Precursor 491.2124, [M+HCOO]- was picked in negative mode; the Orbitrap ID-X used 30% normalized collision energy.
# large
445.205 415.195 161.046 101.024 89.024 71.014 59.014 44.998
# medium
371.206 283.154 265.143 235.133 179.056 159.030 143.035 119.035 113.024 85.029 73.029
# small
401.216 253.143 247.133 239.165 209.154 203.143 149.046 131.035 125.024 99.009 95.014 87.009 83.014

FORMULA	C21H34O10
SMILES	C12CC(=O)OC1(CO)CCC(C(C)(C)OC1OC(CO)C(O)C(O)C1O)CC2C(C)=O
